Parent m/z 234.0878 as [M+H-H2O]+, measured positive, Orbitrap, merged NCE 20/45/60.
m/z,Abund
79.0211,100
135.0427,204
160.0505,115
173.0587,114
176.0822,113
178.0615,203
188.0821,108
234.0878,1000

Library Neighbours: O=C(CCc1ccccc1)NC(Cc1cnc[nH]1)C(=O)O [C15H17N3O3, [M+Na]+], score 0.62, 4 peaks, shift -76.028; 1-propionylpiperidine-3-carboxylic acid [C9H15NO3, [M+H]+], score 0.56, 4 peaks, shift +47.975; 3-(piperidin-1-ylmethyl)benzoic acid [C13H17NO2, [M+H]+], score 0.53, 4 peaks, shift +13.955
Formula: C11H13N3O4
Fragments: 178.0615 C8H8N3O2+; 160.0505 C8H6N3O+; 135.0427 C6H5N3O+
Smiles: C(O)C(CO)n1c(=O)cnc2ccc(OC)nc21
Name: beta-lactamase-IN-1
